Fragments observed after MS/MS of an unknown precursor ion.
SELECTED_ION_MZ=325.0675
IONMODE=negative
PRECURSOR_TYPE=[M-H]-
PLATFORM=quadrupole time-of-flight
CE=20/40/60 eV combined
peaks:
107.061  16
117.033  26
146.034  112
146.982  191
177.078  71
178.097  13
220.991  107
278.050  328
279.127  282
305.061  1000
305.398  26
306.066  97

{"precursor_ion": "C14H12ClF2N4O-", "neutral_losses": "FH (hydrogen fluoride) to 305.061", "formula": "C14H13ClF2N4O", "smiles": "c1(Cl)c(F)ccc(C(=O)N2CCCCC2c2nc[nH]n2)c1F"}
